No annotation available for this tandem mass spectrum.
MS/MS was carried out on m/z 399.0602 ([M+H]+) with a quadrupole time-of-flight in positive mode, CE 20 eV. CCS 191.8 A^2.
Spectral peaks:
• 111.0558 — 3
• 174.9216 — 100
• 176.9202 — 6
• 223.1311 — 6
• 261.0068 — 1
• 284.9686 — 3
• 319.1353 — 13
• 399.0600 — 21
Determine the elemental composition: C14H19BrN6OS. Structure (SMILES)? c1cc(CN2CCN(C(=O)c3cn(CCN)nn3)CC2)sc1Br.
